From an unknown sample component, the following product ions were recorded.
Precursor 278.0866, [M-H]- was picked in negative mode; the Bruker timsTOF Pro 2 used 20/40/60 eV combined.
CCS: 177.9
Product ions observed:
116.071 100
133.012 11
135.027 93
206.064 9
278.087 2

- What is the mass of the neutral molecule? 279.0929
- Write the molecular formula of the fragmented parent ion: C14H16NO3S-
- Formula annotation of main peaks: 206.064 C11H12NOS-, 135.027 C8H7S-, 133.012 C8H5S-, 116.071 C5H10NO2-
- The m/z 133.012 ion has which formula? C8H5S-
- Which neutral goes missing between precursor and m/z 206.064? C3H4O2
- Elemental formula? C14H17NO3S
- Rings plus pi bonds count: 7
- Can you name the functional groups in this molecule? carboxylic acid, amide, thioether, benzene ring
- Proposed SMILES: CCN(CCC(=O)O)C(=O)C1CSc2ccccc21
- Assigned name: 3-[1-(2,3-dihydro-1-benzothiophen-3-yl)-N-ethylformamido]propanoic acid
